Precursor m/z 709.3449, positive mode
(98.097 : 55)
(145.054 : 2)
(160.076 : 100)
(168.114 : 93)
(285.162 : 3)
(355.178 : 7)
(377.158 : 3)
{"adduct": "[2M+H]+", "formula": "C19H22N4O3", "fragments": "168.114 C8H14N3O+, 160.076 C10H10NO+, 98.097 C6H12N+", "smiles": "COc1ccc2[nH]cc(CC(=O)N3CCCCCC3c3ncon3)c2c1", "name": "2-(5-methoxy-1H-indol-3-yl)-1-[2-(1,2,4-oxadiazol-3-yl)azepan-1-yl]ethan-1-one", "instrument": "Bruker timsTOF Pro 2", "collision_energy": "60 eV", "ccs": "250.1"}
